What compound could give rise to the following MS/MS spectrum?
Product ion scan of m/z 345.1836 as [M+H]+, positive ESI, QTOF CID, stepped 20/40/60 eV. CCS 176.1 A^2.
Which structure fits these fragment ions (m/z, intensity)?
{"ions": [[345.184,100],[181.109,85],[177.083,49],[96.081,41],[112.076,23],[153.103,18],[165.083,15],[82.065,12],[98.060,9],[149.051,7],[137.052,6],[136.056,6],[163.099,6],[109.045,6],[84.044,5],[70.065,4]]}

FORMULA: C17H21FN6O
SMILES: CCn1c(CN2CCC(O)(Cn3ccnn3)C2)nc2c(F)cccc21
